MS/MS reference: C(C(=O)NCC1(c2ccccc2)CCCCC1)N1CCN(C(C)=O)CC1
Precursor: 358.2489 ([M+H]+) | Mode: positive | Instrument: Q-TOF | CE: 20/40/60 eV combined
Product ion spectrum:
70.065:9
82.065:4
84.068:3
86.060:8
91.054:7
99.092:86
112.076:16
141.103:83
316.239:22
358.250:100
CCS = 195.2
